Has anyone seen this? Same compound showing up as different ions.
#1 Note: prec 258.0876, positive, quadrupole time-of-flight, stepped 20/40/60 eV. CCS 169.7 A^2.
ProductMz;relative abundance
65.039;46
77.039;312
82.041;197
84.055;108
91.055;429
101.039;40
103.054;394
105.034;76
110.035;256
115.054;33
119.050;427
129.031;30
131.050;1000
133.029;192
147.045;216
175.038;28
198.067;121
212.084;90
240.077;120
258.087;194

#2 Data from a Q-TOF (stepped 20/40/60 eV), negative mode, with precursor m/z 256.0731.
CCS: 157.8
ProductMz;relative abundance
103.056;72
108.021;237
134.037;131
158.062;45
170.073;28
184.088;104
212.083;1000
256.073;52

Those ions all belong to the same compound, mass 257.0803 from 258.0876 as [M+H]+, 257.0804 from 256.0731 as [M-H]-.
formula	C13H11N3O3
fragments	from the [M+H]+ precursor, 131.050 C9H7O+, 119.050 C8H7O+, 103.054 C8H7+, 91.055 C7H7+, 77.039 C6H5+
smiles	O=C1OC(C(=O)Nc2cn[nH]c2)Cc2ccccc21
